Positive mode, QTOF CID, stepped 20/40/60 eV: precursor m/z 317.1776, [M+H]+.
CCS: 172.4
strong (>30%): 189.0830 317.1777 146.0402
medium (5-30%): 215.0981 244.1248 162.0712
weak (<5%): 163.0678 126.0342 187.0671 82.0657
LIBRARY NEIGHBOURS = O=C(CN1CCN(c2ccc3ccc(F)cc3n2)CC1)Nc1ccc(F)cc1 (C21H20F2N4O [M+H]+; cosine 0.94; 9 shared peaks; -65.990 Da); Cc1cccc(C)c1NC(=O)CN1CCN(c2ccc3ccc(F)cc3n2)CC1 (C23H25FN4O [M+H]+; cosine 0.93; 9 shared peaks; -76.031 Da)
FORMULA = C17H21FN4O
FRAGMENTS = 244.1248 C14H15FN3+, 215.0981 C13H12FN2+, 189.0830 C11H10FN2+, 187.0671 C11H8FN2+, 163.0678 C9H8FN2+, 146.0402 C9H5FN+, 126.0342 C9H4N+
SMILES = CCNC(=O)CN1CCN(c2ccc3ccc(F)cc3n2)CC1
NAME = N-ethyl-2-[4-(7-fluoroquinolin-2-yl)piperazin-1-yl]acetamide
